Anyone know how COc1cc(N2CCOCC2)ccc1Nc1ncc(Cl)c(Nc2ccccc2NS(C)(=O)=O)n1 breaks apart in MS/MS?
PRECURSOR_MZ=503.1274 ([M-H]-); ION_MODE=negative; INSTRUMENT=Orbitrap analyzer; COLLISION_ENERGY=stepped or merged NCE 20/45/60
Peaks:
-----
63.9622 , 0.35
78.9856 , 0.68
196.0624 , 0.08
217.0280 , 0.08
217.0850 , 0.03
373.1403 , 0.11
374.1480 , 0.03
410.1248 , 0.07
425.1483 , 0.12
503.1257 , 1.00
-----
